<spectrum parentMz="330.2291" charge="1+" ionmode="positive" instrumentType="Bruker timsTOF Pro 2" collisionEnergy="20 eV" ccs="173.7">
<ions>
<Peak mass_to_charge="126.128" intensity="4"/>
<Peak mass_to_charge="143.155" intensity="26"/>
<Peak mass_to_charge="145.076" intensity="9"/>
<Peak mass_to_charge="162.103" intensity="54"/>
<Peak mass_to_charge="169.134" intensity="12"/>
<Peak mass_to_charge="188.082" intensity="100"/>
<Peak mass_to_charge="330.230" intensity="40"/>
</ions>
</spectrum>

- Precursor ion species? [M+H]+
- Theoretical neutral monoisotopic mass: 329.2216
- Fragment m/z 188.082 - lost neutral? C8H18N2
- Which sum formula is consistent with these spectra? C18H27N5O
- Which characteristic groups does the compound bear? tertiary amine; urea; benzene ring; piperidine; imidazole
- Can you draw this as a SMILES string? CN1CCC(CCNC(=O)NCc2nc3ccccc3n2C)CC1
- Name: 3-[(1-methyl-1H-1,3-benzodiazol-2-yl)methyl]-1-[2-(1-methylpiperidin-4-yl)ethyl]urea
